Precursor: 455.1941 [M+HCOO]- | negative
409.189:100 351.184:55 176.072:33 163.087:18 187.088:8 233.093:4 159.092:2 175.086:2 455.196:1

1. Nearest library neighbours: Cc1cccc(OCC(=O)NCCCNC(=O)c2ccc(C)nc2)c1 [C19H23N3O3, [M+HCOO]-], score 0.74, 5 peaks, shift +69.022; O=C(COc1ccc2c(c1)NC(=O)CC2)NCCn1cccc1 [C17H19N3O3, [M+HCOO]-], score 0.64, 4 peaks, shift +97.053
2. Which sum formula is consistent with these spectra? C22H26N4O4
3. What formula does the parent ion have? C23H27N4O6-
4. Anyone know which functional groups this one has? amide; lactam; benzene ring; pyridine; morpholine
5. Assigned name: N-{[6-(morpholin-4-yl)pyridin-3-yl]methyl}-2-[3-(2-oxopyrrolidin-1-yl)phenoxy]acetamide
6. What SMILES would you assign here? O=C(COc1cccc(N2CCCC2=O)c1)NCc1ccc(N2CCOCC2)nc1
7. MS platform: Bruker timsTOF Pro 2
8. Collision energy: stepped 20/40/60 eV
9. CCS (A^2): 200.9
